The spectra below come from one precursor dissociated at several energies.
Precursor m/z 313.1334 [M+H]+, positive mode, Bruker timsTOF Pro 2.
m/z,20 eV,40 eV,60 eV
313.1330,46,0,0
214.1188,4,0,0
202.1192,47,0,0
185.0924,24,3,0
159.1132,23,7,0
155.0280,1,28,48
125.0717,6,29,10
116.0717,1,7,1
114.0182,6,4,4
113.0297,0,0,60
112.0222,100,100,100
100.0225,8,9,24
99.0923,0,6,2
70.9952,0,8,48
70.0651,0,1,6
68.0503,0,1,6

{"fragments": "202.1192 C8H16N3O3+, 185.0924 C8H13N2O3+, 159.1132 C7H15N2O2+, 155.0280 C6H7N2OS+, 125.0717 C6H9N2O+, 113.0297 C5H7NS+, 112.0222 C5H6NS+, 100.0225 C4H6NS+", "formula": "C13H20N4O3S", "smiles": "COCC(=O)N1CCN(C(=O)NCc2cnc(C)s2)CC1"}
